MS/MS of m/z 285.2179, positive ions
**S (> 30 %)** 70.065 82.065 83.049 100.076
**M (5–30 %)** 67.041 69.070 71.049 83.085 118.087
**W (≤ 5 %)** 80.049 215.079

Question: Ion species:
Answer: [M+H]+
Question: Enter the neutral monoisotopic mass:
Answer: 284.2100
Question: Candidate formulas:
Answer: C15H28N2O3 (+2.2 ppm), C13H25FN6 (-6.5 ppm), C15H28F4 (-7.4 ppm), C8H25FN8O2 (+7.6 ppm)
Question: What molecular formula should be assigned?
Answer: C15H28N2O3
Question: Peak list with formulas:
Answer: 118.087 C5H12NO2+; 100.076 C5H10NO+; 83.085 C6H11+; 83.049 C5H7O+; 82.065 C5H8N+; 71.049 C4H7O+; 70.065 C4H8N+; 69.070 C5H9+
Question: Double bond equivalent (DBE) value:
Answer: 3
Question: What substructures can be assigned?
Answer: alcohol; urea
Question: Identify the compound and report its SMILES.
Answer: CC1(CNC(=O)NCC2(O)CCOC2)CCCCCC1
Question: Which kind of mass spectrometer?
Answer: Bruker timsTOF Pro 2
Question: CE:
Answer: 40 eV
Question: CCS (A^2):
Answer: 173.9
